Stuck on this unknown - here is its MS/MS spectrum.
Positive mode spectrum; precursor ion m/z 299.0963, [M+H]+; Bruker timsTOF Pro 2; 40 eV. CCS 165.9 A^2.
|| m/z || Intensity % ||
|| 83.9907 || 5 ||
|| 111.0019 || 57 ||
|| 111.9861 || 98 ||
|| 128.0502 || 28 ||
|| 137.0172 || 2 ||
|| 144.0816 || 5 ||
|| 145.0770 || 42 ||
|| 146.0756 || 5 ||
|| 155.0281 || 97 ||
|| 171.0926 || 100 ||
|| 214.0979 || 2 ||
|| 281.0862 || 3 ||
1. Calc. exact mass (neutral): 298.0888
2. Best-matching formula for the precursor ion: C15H15N4OS+
3. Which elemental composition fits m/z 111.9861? C4H2NOS+
4. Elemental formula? C15H14N4OS
5. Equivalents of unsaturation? 11
6. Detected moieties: amide, aniline nitrogen, benzene ring, pyridine, thiazole
7. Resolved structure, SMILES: O=C(NCCNc1ccc2ccccc2n1)c1cscn1
8. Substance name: N-{2-[(quinolin-2-yl)amino]ethyl}-1,3-thiazole-4-carboxamide
